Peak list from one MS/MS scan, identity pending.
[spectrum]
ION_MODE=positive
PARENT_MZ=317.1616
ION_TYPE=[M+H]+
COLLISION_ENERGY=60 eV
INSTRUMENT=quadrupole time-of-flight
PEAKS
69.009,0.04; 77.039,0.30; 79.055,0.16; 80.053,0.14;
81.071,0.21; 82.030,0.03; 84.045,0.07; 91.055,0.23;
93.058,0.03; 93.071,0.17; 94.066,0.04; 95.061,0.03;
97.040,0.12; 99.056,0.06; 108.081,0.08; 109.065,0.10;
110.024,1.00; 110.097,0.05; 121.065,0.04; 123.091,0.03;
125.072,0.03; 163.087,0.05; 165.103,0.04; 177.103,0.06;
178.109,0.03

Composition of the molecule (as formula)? C16H20N4O3. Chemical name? 2-[(3aR,6aR)-2-(4-methyl-1,2-oxazole-3-carbonyl)-octahydrocyclopenta[c]pyrrol-3a-yl]-5-ethyl-1,3,4-oxadiazole. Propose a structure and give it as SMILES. CCc1nnc(C23CCCC2CN(C(=O)c2nocc2C)C3)o1.
